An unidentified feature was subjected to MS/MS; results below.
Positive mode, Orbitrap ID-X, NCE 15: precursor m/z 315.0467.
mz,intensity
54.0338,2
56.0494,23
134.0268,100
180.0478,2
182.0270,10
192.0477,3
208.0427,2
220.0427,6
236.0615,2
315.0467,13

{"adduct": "[M+H]+", "precursor_ion": "C12H15N2O4S2+", "formula": "C12H14N2O4S2", "smiles": "C1C(Oc2nc3c(OC)cccc3s2)CN1S(C)(=O)=O"}
